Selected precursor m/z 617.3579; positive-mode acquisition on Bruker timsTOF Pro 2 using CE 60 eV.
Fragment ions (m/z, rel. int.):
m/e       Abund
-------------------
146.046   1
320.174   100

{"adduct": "[2M+Na]+", "formula": "C18H23N3O", "fragments": "320.174 C18H23N3NaO+", "rdbe": "9"}
